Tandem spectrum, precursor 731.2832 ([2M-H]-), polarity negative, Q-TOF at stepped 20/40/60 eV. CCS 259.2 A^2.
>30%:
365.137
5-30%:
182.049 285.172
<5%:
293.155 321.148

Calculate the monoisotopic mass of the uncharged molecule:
366.1459
Looking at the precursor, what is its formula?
C34H45Cl2N8O6-
The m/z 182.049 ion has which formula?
C8H9ClN3-
Which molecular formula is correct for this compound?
C17H23ClN4O3
Notes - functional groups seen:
carboxylic acid, amide, pyrrolidine, pyrimidine, aryl chloride
Compound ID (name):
1-[5-chloro-2-(pyrrolidin-1-yl)pyrimidine-4-amido]-4-methylcyclohexane-1-carboxylic acid
Resolved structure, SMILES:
CC1CCC(NC(=O)c2nc(N3CCCC3)ncc2Cl)(C(=O)O)CC1
